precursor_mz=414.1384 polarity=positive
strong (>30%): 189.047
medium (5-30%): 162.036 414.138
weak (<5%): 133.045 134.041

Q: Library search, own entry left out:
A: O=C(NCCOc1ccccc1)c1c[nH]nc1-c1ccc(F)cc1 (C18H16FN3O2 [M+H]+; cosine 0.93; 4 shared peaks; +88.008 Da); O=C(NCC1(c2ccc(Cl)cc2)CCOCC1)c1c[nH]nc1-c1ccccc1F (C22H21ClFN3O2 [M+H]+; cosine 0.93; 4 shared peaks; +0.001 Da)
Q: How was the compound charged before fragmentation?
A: [M+H]+
Q: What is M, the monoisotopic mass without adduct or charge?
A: 413.1306
Q: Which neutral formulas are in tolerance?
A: C22H21ClFN3O2 (+1.2 ppm), C10H25ClFN5O9 (-3.3 ppm), C12H21F2N7O5S (+4.4 ppm), C16H24N5O4PS (+6.0 ppm), C25H17F2N3O (-6.9 ppm); 172 CHNOPSFCl formulas within 10 ppm
Q: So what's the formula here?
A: C22H21ClFN3O2
Q: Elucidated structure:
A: O=C(NCC1(c2cccc(Cl)c2)CCOCC1)c1c[nH]nc1-c1ccccc1F
Q: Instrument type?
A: Bruker timsTOF Pro 2
Q: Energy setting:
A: stepped 20/40/60 eV
Q: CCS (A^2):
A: 191.7
